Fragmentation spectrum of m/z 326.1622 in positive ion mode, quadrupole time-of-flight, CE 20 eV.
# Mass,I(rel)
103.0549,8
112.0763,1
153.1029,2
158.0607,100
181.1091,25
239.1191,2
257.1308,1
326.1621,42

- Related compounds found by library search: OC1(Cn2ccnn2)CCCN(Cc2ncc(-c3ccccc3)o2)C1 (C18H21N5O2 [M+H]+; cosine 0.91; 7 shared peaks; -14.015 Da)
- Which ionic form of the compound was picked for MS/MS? [M+H]+
- Monoisotopic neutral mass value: 325.1539
- Best-fit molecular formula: C17H19N5O2
- Top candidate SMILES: OC1(Cn2ccnn2)CCN(Cc2ncc(-c3ccccc3)o2)C1
